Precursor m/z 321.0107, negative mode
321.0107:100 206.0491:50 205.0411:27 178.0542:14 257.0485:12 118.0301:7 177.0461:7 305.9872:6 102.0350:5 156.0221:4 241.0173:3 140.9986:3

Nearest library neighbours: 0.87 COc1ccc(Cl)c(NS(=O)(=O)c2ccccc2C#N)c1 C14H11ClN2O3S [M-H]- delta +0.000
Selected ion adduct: [M-H]-
Formulas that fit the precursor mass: C14H11ClN2O3S (+0.3 ppm), C12H10N4O3S2 (-4.5 ppm), C20H6N2OS (-6.5 ppm); 106 CHNOPSFCl formulas within 10 ppm
Write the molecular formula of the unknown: C14H11ClN2O3S
Major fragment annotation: 305.9872 C13H7ClN2O3S-, 156.0221 C7H7ClNO-, 118.0301 C7H4NO-, 102.0350 C7H4N-
How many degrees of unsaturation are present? 10
Assigned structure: COc1ccc(Cl)c(NS(=O)(=O)c2ccc(C#N)cc2)c1
MS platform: Bruker timsTOF Pro 2
CE: 20/40/60 eV combined
Collision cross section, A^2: 168.2
